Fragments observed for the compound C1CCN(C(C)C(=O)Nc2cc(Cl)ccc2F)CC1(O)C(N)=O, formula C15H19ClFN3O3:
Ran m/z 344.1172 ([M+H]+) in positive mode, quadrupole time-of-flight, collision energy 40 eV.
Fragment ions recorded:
[98.097, 2] "C6H12N+",[110.061, 2],[110.097, 5] "C7H12N+",[126.092, 71] "C7H12NO+",[136.076, 2] "C8H10NO+",[153.103, 18] "C8H13N2O+",[171.113, 100] "C8H15N2O2+"
